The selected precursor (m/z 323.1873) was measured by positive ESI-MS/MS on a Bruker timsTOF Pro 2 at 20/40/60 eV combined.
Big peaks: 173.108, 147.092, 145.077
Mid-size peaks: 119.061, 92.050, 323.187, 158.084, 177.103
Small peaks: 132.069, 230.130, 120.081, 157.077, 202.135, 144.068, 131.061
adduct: [M+H]+
formula: C19H22N4O
fragments: 173.108 C11H13N2+; 147.092 C9H11N2+; 145.077 C9H9N2+
name: 2-{[1-(1-ethyl-1H-1,3-benzodiazol-2-yl)ethyl]amino}-N-phenylacetamide
smiles: CCn1c(C(C)NCC(=O)Nc2ccccc2)nc2ccccc21
